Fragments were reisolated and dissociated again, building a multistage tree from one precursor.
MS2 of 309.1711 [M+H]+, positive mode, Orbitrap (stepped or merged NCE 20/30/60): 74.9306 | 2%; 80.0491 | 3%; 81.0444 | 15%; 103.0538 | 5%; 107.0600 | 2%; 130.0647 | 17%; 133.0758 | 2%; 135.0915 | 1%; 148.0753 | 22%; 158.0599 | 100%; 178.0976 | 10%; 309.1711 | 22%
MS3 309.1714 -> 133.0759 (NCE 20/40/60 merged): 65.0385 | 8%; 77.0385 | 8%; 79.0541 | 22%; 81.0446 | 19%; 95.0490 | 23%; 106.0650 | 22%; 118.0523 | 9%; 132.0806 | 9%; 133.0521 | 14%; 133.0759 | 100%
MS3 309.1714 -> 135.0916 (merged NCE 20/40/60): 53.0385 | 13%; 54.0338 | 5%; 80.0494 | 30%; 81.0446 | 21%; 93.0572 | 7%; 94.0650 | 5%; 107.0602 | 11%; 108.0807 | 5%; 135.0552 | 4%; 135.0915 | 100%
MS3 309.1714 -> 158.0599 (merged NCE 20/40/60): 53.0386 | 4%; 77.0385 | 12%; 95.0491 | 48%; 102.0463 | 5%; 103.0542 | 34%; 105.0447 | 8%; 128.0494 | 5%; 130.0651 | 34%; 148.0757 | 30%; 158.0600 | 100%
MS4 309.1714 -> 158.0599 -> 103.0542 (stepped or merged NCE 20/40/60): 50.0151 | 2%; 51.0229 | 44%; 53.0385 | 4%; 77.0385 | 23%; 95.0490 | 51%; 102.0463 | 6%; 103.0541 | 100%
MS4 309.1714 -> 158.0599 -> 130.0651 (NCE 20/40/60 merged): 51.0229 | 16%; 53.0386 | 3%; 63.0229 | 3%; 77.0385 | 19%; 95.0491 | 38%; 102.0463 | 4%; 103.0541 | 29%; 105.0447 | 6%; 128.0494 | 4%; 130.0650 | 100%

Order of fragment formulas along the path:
C18H21N4O+ -(C10H12N2O)-> C8H9N2+
C18H21N4O+ -(C10H10N2O)-> C8H11N2+
C18H21N4O+ -(C8H13N3)-> C10H8NO+ -(C2HNO)-> C8H7+
C18H21N4O+ -(C8H13N3)-> C10H8NO+ -(CO)-> C9H8N+
Which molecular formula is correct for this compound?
C18H20N4O
Top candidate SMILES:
Cn1ccc2c(C(=O)N3CCCC(c4cn[nH]c4)C3)cccc21
